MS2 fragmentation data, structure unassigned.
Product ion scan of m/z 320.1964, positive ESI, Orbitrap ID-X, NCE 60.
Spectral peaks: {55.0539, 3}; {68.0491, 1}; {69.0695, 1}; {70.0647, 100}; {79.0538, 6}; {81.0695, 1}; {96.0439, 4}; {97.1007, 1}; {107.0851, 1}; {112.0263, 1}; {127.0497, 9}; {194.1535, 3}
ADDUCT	[M+H]+
FORMULA	C17H25N3O3
SMILES	COc1nccnc1OC1CCN(C(=O)CCC2CCCC2)C1
